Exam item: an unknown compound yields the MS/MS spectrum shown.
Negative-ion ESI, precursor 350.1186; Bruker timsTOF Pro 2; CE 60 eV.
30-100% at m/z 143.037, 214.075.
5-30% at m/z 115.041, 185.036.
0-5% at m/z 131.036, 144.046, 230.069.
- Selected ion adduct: [M-H]-
- what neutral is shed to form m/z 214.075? C4H10NO2S
- Elemental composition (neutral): C16H21N3O4S
- Predicted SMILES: CCNC(=O)c1cc(O)nc2ccc(S(=O)(=O)N(CC)CC)cc12
